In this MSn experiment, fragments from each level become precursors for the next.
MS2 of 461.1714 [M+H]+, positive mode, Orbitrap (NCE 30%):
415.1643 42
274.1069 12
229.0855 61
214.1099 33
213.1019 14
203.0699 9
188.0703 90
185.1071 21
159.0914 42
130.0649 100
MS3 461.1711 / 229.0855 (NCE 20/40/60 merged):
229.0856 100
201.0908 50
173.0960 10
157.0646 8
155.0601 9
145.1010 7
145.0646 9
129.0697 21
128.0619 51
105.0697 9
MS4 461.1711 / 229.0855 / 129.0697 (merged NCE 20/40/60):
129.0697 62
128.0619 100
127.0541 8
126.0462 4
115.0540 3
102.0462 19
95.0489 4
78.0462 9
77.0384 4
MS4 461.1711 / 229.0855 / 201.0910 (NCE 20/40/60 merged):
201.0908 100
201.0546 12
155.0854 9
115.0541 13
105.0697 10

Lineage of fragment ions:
C26H25N2O6+, minus C12H12N2O3 gives C14H13O3+, minus C4H4O3 gives C10H9+
C26H25N2O6+, minus C12H12N2O3 gives C14H13O3+, minus CO gives C13H13O2+
Formula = C26H24N2O6
Name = EiM07-17155
Smiles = c1cc2c3c(c(=O)oc2cc1OC(C)C(=O)NC(Cc1c[nH]c2ccccc12)C(=O)O)CCC3
